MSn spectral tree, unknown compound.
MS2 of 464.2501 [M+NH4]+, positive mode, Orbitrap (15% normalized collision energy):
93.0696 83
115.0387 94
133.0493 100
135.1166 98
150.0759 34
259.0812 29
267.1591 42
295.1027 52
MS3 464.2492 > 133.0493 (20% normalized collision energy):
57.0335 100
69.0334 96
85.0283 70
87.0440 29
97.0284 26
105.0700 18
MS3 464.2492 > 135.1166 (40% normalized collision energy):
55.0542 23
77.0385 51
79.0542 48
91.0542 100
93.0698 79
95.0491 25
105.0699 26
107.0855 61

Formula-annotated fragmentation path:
C21H38NO10+ -(C16H29NO6)-> C5H9O4+
C21H38NO10+ -(C11H23NO10)-> C10H15+
1. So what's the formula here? C21H34O10
2. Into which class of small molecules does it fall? Terpene glycosides
3. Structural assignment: CC1(C)C2CC=C(COC3OC(COC4OCC(O)(CO)C4O)C(O)C(O)C3O)C1C2
